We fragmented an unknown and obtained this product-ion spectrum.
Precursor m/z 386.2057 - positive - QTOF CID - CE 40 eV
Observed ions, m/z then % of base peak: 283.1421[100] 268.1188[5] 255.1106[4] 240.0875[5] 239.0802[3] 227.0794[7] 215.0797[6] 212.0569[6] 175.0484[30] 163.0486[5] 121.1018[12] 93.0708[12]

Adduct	[M+H]+
Fragments	283.1421 C15H18F3N2+, 268.1188 C14H15F3N2+, 227.0794 C11H10F3N2+, 215.0797 C10H10F3N2+, 175.0484 C7H6F3N2+
Formula	C19H26F3N3O2
Smiles	COCCC(=O)NC1C2CCCN(c3ccc(C(F)(F)F)cn3)C2C1(C)C
